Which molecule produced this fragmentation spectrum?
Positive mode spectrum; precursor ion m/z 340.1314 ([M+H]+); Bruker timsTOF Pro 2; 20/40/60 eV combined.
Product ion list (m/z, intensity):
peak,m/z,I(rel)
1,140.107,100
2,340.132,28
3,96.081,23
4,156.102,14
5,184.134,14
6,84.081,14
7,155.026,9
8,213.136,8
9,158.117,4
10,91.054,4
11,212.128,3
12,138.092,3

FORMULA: C17H22ClNO4
SMILES: O=C(O)CCC1CCCN(C(=O)C(C)Oc2ccccc2Cl)C1
